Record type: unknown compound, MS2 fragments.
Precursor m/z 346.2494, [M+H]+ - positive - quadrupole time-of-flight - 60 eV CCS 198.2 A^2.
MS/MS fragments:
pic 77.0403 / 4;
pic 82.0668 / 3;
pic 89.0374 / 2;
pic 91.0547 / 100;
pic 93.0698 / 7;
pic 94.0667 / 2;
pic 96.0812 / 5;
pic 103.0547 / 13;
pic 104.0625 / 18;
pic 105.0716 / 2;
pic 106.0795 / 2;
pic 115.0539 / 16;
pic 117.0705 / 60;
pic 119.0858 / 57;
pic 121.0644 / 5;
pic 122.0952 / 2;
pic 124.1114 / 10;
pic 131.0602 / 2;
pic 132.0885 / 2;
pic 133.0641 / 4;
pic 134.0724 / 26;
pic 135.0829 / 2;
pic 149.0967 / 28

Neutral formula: C20H31N3O2
Which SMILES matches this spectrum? c1(C(C)NCC(=O)NC2CCN(C3CC3)CC2)cc(C)ccc1OC
What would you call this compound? N-(1-cyclopropylpiperidin-4-yl)-2-{[(1S)-1-(2-methoxy-5-methylphenyl)ethyl]amino}acetamide
